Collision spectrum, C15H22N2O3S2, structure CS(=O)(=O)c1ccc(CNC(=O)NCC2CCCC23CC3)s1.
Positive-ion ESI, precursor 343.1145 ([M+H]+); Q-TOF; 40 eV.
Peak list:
67.055 (85) (C5H7+), 79.055 (34) (C6H7+), 81.070 (90) (C6H9+), 85.011 (22) (C4H5S+), 95.086 (22) (C7H11+), 107.086 (37) (C8H11+), 109.102 (1000) (C8H13+), 113.006 (463), 123.092 (73) (C7H11N2+), 126.128 (64) (C8H16N+), 162.989 (28) (C5H7O2S2+), 174.989 (208) (C6H7O2S2+)
